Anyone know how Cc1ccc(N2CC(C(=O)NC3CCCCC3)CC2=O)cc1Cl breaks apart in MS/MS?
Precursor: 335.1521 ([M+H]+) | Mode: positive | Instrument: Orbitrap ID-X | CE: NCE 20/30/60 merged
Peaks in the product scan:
strong [over 30%]: 335.1521 154.0417
medium [5 to 30%]: 253.0740 182.1177 100.0391 55.0540
weak [up to 5%]: 119.0727 83.0853 72.0440
